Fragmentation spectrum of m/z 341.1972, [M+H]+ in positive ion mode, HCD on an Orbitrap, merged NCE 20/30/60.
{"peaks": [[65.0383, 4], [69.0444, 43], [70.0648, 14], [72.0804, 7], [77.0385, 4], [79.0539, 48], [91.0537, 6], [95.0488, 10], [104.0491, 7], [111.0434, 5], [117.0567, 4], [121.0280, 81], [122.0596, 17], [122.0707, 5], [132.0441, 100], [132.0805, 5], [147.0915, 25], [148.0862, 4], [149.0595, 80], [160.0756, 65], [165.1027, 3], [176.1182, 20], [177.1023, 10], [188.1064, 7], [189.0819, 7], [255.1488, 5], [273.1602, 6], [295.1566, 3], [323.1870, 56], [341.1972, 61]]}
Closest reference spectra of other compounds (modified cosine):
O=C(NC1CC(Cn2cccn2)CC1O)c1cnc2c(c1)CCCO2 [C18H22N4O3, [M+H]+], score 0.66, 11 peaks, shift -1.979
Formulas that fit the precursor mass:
C19H24N4O2 (0.0 ppm), C19H32OS2 (+1.4 ppm), C12H24N10S (-2.0 ppm); 19 CHNOPSFCl formulas within 5 ppm
From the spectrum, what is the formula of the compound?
C19H24N4O2
Annotated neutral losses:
H2O (water) to 323.1870
Q: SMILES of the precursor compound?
c1nc(C2CCC2)ccc1C(=O)NC1CC(Cn2cccn2)CC1O
